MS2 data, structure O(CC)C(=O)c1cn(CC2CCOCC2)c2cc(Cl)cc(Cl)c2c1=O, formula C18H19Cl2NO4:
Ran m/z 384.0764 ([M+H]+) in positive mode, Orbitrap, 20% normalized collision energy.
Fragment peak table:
mass/charge;Height
99.0801;16
338.0342;8
356.0445;94
384.0759;100
